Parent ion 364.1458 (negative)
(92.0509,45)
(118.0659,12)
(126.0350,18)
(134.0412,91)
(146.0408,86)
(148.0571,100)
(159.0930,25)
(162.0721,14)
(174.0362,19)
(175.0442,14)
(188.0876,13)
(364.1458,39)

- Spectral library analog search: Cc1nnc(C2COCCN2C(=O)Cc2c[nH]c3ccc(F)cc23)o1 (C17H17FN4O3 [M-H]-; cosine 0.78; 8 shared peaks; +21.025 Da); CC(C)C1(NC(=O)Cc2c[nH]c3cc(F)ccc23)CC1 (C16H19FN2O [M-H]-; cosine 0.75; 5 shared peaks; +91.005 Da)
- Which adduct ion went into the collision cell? [M-H]-
- Computed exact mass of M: 365.1540
- Which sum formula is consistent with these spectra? C21H20FN3O2
- Functional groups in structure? amide, lactam, benzene ring, indole, aryl fluoride
- Inferred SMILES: O=C(Cc1c[nH]c2ccc(F)cc12)NC1CCCN(c2ccccc2)C1=O
- Instrument: Bruker timsTOF Pro 2
- Collision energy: 40 eV
- CCS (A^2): 182.0
